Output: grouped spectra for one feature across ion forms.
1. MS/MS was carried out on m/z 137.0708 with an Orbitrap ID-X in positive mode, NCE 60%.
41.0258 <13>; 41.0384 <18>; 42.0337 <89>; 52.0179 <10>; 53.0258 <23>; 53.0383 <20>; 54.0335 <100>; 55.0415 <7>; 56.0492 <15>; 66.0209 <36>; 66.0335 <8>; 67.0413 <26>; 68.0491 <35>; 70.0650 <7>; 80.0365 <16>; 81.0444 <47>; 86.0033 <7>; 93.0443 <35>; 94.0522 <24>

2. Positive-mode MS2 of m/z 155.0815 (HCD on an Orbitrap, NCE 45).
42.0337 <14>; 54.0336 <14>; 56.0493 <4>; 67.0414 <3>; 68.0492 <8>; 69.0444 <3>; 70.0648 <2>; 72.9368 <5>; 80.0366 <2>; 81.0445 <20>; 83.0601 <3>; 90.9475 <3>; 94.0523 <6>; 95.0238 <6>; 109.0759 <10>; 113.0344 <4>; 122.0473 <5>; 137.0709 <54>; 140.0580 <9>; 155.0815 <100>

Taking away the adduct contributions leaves 154.0741 from 137.0708 as [M+H-H2O]+, 154.0742 from 155.0815 as [M+H]+.
What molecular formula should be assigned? C7H10N2O2
Peak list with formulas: from the [M+H]+ precursor, 140.0580 C6H8N2O2+, 137.0709 C7H9N2O+, 109.0759 C6H9N2+, 95.0238 C4H3N2O+, 81.0445 C4H5N2+
Candidate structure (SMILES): CCc1cc(C(=O)O)nn1C
